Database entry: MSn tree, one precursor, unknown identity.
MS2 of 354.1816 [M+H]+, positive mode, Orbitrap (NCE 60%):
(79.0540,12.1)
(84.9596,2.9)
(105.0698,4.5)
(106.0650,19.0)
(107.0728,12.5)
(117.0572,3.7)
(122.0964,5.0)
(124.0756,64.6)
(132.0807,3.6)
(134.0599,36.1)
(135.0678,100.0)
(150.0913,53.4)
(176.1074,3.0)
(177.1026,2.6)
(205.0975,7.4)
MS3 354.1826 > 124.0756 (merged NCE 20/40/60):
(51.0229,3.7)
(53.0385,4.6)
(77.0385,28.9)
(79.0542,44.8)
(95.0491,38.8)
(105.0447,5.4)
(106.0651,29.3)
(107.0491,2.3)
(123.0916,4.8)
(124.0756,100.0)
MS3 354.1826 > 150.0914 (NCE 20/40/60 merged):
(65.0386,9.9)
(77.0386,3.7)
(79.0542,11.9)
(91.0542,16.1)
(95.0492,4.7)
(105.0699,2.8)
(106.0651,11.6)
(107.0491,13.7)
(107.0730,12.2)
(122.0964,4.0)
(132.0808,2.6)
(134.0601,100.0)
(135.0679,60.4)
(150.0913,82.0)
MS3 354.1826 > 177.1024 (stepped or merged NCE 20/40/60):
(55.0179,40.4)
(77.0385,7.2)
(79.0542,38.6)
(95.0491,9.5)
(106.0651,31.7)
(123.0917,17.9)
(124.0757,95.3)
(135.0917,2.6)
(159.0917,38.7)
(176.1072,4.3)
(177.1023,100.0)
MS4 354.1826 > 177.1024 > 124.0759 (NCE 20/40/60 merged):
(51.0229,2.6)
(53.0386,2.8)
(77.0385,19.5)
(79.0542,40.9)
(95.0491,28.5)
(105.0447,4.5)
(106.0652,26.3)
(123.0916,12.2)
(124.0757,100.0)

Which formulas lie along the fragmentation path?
C20H24N3O3+ -(C11H12N2O2)-> C9H12NO+
C20H24N3O3+ -(C10H11NO2)-> C10H13N2O+ -(C3H3N)-> C7H10NO+
1. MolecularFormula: C20H23N3O3
2. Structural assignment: c1c(C)ccc(OC)c1N1CC(C(=O)NCc2cccc(C)n2)CC1=O
